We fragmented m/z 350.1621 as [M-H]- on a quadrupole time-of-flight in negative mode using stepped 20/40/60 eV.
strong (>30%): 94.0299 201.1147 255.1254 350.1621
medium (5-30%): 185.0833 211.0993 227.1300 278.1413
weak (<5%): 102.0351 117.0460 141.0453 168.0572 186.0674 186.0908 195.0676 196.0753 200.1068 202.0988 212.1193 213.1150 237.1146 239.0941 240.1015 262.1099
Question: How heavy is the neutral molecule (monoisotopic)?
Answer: 351.1695
Question: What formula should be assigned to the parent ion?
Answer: C19H20N5O2-
Question: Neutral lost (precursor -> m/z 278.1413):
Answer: C3H4O2
Question: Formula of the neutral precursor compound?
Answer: C19H21N5O2
Question: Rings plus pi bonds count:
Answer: 12
Question: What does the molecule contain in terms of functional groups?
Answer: amide, benzene ring, pyridine
Question: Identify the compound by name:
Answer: N-{2-[3-(propan-2-yl)-1H-1,2,4-triazol-5-yl]phenyl}-2-(pyridin-3-yloxy)propanamide
Question: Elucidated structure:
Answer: N(C(=O)C(C)Oc1cccnc1)c1ccccc1-c1nc(C(C)C)n[nH]1
